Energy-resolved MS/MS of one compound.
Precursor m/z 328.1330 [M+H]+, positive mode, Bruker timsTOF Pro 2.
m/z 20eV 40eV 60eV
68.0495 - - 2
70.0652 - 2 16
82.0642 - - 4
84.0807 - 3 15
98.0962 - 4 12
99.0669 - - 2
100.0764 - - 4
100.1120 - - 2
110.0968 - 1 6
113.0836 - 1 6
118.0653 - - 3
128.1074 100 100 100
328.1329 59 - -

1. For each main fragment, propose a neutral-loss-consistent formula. 128.1074 C7H14NO+, 98.0962 C6H12N+, 84.0807 C5H10N+, 70.0652 C4H8N+
2. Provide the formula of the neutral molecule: C14H21N3O4S
3. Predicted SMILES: CC1CN(C(C)C(=O)Nc2ccc(S(N)(=O)=O)cc2)CCO1
